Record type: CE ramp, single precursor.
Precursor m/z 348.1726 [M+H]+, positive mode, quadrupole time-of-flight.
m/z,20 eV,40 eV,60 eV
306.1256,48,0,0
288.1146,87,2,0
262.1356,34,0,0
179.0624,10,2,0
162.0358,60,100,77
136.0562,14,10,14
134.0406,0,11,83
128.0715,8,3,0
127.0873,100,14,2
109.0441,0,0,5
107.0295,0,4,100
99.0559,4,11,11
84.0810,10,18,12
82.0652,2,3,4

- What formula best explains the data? C18H22FN3O3
- Translate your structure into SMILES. CC(C)OC(=O)N1CCC(NC(=O)c2cc3c(F)cccc3[nH]2)CC1
